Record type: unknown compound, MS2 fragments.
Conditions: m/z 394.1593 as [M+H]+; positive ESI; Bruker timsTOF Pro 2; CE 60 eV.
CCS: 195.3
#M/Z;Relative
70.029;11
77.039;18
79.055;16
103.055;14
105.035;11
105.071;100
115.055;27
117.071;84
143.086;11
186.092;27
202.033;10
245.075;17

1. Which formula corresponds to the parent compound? C22H23N3O2S
2. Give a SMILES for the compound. Cc1c(-c2ccccc2)[nH]c(SC(C)C(=O)NC(C)c2ccccc2)nc1=O
3. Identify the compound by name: 2-[(5-methyl-4-oxo-6-phenyl-1,4-dihydropyrimidin-2-yl)sulfanyl]-N-(1-phenylethyl)propanamide
